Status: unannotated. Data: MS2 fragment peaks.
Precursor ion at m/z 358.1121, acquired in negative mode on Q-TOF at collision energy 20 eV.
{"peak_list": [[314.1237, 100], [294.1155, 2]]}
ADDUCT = [M-H]-
FORMULA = C16H22FNO5S
SMILES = CC(C)COC1CCN(S(=O)(=O)c2ccc(C(=O)O)c(F)c2)CC1
